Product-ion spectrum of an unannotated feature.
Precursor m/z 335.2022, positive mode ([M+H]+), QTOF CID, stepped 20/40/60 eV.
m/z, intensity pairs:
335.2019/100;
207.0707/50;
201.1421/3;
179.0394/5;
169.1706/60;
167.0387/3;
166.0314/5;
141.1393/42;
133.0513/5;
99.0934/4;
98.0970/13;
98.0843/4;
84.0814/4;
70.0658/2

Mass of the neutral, [M+H]+ basis: 335.2022 - 1.0073 = 334.1949 Da
Within 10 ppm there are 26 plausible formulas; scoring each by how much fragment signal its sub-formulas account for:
C17H32Cl2N2 +2.0 ppm, 92%
C16H26N6S +2.9 ppm, 95%
C15H28ClFN4O +4.1 ppm, 91%
C18H24F2N4 -5.9 ppm, 65%
Peak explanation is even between C16H26N6S and C17H32Cl2N2. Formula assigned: C16H26N6S (+2.9 ppm, RDBE 7).
Product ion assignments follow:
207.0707 C9H11N4S+, loss of C7H16N2
179.0394 C7H7N4S+, loss of C9H20N2
169.1706 C10H21N2+, loss of C6H6N4S
166.0314 C6H6N4S+, loss of C10H21N2
141.1393 C8H17N2+, loss of C8H10N4S
133.0513 C6H5N4+, loss of C10H22N2S
98.0970 C6H12N+, loss of C10H15N5S
Fragment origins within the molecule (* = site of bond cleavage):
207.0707 *CCCSc1ncnc2c1cnn2C
179.0394 *CSc1ncnc2c1cnn2C
169.1706 *CCCN1CCN(C(C)C)CC1
166.0314 *Sc1ncnc2c1cnn2C
What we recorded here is 1-[3-({1-methyl-1H-pyrazolo[3,4-d]pyrimidin-4-yl}sulfanyl)propyl]-4-(propan-2-yl)piperazine, with formula C16H26N6S and SMILES CC(C)N1CCN(CCCSc2ncnc3c2cnn3C)CC1.
